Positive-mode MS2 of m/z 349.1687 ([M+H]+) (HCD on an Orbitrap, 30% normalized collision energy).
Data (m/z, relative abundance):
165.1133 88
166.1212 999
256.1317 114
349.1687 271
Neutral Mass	348.1620
Formula	C17H24N4O2S
Fragments	166.1212 C8H14N4+, 165.1133 C8H13N4+
Groups	sulfonamide, benzene ring, pyrimidine
Smiles	Cc1cc(C)c(S(=O)(=O)Nc2c(C)nc(N(C)C)nc2C)cc1C
